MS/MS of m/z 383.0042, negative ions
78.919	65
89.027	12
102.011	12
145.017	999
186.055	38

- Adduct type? [M-H]-
- What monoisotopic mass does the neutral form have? 384.0110
- Candidate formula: C18H13BrN2O3
- Proposed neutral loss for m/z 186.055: C7H4BrNO
- Title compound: N-(4-bromophenyl)-1,3-dioxo-2-(prop-2-en-1-yl)-2,3-dihydro-1H-isoindole-5-carboxamide
- Output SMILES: C=CCN1C(=O)c2ccc(C(=O)Nc3ccc(Br)cc3)cc2C1=O
- Which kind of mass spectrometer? Bruker timsTOF Pro 2
- Which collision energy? 60 eV
- CCS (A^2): 184.9
